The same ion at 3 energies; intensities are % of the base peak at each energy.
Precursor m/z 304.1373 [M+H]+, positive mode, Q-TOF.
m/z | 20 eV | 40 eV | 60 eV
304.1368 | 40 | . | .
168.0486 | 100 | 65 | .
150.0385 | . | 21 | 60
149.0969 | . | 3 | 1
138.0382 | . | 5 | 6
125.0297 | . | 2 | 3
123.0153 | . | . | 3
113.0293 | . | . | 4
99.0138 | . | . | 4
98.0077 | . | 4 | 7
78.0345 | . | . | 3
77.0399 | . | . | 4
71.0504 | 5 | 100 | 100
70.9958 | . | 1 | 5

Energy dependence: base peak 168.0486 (C8H10NOS+) at low CE -> 71.0504 (C4H7O+) at high CE.
Top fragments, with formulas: 168.0486 C8H10NOS+; 150.0385 C8H8NS+; 71.0504 C4H7O+
Write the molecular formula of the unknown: C17H21NO2S
SMILES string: Cc1cc(C)c(C)c(OCc2csc(C3CCCO3)n2)c1
Common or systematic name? 2-(oxolan-2-yl)-4-[(2,3,5-trimethylphenoxy)methyl]-1,3-thiazole
